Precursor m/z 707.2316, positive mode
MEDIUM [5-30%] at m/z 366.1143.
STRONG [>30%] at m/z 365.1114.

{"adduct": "[2M+Na]+", "formula": "C18H18N2O5", "precursor_ion": "C36H36N4NaO10+", "fragments": "365.1114 C18H18N2NaO5+", "instrument": "Bruker timsTOF Pro 2", "collision_energy": "20 eV", "ccs": "247.2"}
